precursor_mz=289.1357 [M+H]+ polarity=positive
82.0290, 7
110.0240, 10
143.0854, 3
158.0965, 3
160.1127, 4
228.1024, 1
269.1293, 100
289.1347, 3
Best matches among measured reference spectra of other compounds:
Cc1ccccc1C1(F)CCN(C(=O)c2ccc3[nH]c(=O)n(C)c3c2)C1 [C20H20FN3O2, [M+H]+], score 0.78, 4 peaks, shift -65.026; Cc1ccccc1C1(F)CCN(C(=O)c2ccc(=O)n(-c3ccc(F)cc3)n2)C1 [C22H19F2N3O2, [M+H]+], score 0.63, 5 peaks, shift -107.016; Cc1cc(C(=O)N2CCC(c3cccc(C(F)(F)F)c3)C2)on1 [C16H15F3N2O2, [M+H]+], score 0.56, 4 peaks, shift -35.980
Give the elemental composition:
C16H17FN2O2
Which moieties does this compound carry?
amide; benzene ring; pyrrolidine
In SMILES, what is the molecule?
C(=O)(c1cc(C)no1)N1CCC(F)(c2ccccc2C)C1
Which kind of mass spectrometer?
Bruker timsTOF Pro 2
CE:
20 eV
Collision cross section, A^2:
168.0
